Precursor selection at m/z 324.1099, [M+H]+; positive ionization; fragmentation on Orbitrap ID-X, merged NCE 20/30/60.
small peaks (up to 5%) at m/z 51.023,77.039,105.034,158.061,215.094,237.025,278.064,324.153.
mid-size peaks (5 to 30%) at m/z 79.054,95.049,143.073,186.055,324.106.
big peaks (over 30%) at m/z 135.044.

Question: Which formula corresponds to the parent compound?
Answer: C16H13N5O3
Question: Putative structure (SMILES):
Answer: c1(CNC(=O)c2ccc(-n3cccn3)nn2)ccc2c(c1)OCO2
